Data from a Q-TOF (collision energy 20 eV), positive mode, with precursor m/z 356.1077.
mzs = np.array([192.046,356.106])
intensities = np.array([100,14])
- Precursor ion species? [M+H]+
- Possible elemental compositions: C15H18FN3O4S (+0.6 ppm), C14H16F2N5O2P (-1.5 ppm), C17H19ClFNO4 (+5.0 ppm), C10H21N5O5S2 (+5.7 ppm), C12H18N7O2PS (+6.7 ppm); 91 CHNOPSFCl formulas within 10 ppm
- What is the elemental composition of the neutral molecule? C15H18FN3O4S
- Determine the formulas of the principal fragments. 192.046 C10H7FNO2+
- Which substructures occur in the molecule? amide; lactam; sulfonamide; benzene ring; pyrrolidine; aryl fluoride
- Which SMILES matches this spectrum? CNS(=O)(=O)C1CCN(C(=O)c2cc3c(cc2F)NC(=O)CC3)C1
